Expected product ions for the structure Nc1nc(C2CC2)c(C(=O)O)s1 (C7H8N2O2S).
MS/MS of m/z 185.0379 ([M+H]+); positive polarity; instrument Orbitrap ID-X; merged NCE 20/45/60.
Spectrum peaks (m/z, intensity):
peak_mz | 46.995 | 53.038 | 62.018 | 68.049 | 79.021 | 80.049 | 97.010 | 115.032 | 139.032 | 157.007 | 167.027 | 185.038
int | 6 | 9 | 11 | 6 | 6 | 14 | 24 | 10 | 20 | 9 | 28 | 100
annotation | - | - | - | - | - | - | - | C4H7N2S+ | C6H7N2S+ | C5H5N2O2S+ | C7H7N2OS+ | C7H9N2O2S+
